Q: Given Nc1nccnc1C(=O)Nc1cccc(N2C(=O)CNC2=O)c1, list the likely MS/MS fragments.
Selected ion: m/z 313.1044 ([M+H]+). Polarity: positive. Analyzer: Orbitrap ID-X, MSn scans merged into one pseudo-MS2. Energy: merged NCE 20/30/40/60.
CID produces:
idx,ProductMz,abundance,ion
1,313.1045,16,C14H13N6O3+
2,295.0939,24,C14H11N6O2+
3,238.0725,6,C12H8N5O+
4,147.0552,8,C8H7N2O+
5,140.0452,100,
6,132.0443,3,C8H6NO+
7,122.0348,14,C5H4N3O+
8,112.0503,95,
9,104.0493,5,C7H6N+
10,94.0398,99,C4H4N3+
11,68.0131,3,C3H2NO+
12,67.0290,59,
13,52.0182,3,
14,43.0291,2,CH3N2+
15,40.0182,9,C2H2N+
